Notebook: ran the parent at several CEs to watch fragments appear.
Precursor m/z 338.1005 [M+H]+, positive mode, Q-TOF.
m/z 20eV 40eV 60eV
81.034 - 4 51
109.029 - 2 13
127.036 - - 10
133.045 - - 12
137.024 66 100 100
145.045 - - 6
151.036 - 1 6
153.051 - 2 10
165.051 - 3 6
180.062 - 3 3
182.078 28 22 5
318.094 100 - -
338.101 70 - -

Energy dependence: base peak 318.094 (C17H14F2NO3+) at low CE -> 137.024 (C7H5O3+) at high CE.
For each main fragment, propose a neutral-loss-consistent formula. 318.094 C17H14F2NO3+; 182.078 C10H10F2N+; 153.051 C9H7F2+; 137.024 C7H5O3+; 133.045 C9H6F+; 127.036 C7H5F2+; 109.029 C6H5O2+. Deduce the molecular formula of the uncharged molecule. C17H14F3NO3. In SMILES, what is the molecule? N1(C(=O)c2ccc(O)cc2O)CCC(F)(c2cc(F)cc(F)c2)C1.
